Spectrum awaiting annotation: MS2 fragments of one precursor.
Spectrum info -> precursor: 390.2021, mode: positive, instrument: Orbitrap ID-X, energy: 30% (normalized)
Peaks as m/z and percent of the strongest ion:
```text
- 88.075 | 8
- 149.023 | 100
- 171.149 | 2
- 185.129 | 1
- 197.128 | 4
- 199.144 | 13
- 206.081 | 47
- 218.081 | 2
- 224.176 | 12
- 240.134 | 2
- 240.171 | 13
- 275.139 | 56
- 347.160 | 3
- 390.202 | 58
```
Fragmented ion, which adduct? [M+H]+. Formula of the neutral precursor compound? C20H27N3O5. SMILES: COCCN1CCC(N2CCCN(C(=O)c3ccc4c(c3)OCO4)CC2)C1=O. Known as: 3-[4-(2H-1,3-BENZODIOXOLE-5-CARBONYL)-1,4-DIAZEPAN-1-YL]-1-(2-METHOXYETHYL)PYRROLIDIN-2-ONE.
